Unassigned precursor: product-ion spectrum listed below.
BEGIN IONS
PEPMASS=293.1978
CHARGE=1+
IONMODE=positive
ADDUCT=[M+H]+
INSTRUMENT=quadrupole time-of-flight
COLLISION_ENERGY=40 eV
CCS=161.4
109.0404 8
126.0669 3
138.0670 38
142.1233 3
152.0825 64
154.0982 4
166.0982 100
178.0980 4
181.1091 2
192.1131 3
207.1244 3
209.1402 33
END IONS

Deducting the [M+H]+ adduct from the precursor gives 293.1978 - 1.0073 = 292.1905 Da.
Formula: C15H24N4O2, +2.0 ppm, RDBE 6 (one of 10 candidates at 10 ppm).
Going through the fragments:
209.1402 C10H17N4O+, loss of C5H8O
166.0982 C8H12N3O+, loss of C7H13NO
152.0825 C7H10N3O+, loss of C8H15NO
138.0670 C6H8N3O+, loss of C9H17NO
109.0404 C5H5N2O+, loss of C10H20N2O
Possible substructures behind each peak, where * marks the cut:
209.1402 *N1CCCN(c2nccc(OC)n2)CC1
109.0404 *c1nccc(OC)n1
The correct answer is 1-[4-(4-methoxypyrimidin-2-yl)-1,4-diazepan-1-yl]-2-methylbutan-1-one, C15H24N4O2, SMILES CCC(C)C(=O)N1CCCN(c2nccc(OC)n2)CC1.
